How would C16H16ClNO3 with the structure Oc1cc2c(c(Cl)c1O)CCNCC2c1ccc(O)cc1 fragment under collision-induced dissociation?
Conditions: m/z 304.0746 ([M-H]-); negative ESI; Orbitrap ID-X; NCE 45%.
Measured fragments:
over 30% at m/z 93.035 [C6H5O-],161.048 [C9H7NO2-],185.061 [C12H9O2-],211.077 [C14H11O2-],213.067,225.056 [C14H9O3-],226.064,231.067,239.072 [C15H11O3-],240.104 [C15H14NO2-],268.099 [C16H14NO3-],304.076 [C16H15ClNO3-].
